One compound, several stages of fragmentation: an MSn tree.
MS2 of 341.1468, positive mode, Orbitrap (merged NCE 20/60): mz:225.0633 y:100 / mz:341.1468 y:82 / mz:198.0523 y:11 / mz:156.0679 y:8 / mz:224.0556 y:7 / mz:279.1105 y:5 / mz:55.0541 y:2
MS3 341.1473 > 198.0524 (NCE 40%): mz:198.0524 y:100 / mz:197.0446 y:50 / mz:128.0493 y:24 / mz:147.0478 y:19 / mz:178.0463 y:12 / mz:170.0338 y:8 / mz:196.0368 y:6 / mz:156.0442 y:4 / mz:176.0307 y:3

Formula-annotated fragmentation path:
C17H20F3N2O2+ -(C7H13NO2)-> C10H7F3N+
Adduct: [M+H]+
Formula: C17H19F3N2O2
Smiles: OCCOC1CCN(c2ccnc3cc(C(F)(F)F)ccc23)CC1
